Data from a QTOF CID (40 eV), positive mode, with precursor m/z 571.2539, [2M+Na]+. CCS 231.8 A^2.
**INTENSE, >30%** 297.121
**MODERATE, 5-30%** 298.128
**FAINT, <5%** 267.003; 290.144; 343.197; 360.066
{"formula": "C15H18N2O3", "fragments": "297.121 C15H18N2NaO3+"}
